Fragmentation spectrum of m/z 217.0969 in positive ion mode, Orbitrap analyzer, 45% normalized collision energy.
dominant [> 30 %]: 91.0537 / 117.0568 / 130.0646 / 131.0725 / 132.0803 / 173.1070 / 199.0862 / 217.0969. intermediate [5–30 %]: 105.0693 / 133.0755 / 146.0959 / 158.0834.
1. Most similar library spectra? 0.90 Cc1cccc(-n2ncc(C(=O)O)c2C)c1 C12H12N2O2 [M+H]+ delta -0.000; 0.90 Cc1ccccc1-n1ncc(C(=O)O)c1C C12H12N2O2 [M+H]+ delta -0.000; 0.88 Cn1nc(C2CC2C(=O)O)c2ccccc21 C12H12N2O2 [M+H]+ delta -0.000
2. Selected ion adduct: [M+H]+
3. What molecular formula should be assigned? C12H12N2O2
4. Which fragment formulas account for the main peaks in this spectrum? 199.0862 C12H11N2O+, 173.1070 C11H13N2+, 91.0537 C7H7+
5. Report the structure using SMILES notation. Cc1ccc(-n2ncc(C(=O)O)c2C)cc1
